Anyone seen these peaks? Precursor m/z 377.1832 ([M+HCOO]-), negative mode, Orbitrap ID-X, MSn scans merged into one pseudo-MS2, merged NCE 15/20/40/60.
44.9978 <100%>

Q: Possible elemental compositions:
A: C17H24N4O3 (+0.5 ppm), C15H26F2N4S (+1.1 ppm), C17H32O2S2 (+1.9 ppm), C12H24F4N4O2 (+4.4 ppm); 14 CHNOPSFCl formulas within 5 ppm
Q: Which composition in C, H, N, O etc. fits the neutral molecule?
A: C17H24N4O3
Q: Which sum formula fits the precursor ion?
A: C18H25N4O5-
Q: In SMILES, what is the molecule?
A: CC(=O)NCC1CCn2ncc(C(=O)N3CCOCC34CC4)c2C1
